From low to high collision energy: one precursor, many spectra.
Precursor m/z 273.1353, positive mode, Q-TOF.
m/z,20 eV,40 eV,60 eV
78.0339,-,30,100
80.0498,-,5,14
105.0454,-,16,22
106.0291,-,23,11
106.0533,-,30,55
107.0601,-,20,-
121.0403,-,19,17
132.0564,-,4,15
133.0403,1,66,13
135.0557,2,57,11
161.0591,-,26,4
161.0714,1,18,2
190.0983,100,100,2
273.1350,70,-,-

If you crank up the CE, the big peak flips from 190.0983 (C10H12N3O+) to 78.0339 (C5H4N+).
Q: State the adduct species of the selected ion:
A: [M+H]+
Q: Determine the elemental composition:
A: C14H16N4O2
Q: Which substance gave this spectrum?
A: 6-{[(5-methyl-1,2-oxazol-3-yl)methyl]amino}-N-(prop-2-en-1-yl)pyridine-3-carboxamide
Q: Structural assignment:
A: C=CCNC(=O)c1ccc(NCc2cc(C)on2)nc1
